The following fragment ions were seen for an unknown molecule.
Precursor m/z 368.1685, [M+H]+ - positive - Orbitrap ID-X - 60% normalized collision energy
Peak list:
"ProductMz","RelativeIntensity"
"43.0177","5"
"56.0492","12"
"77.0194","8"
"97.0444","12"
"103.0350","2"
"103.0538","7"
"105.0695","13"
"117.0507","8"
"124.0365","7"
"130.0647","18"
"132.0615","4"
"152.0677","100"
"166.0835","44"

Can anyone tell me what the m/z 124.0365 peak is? C4H5F3N+
Which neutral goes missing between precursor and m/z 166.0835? C10H10N4O
Which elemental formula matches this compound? C17H20F3N5O
Functional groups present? amide; benzene ring; piperidine; trifluoromethyl
Canonical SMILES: Cc1ccc(Cc2nnn(CC(=O)N3CCCC(C(F)(F)F)C3)n2)cc1
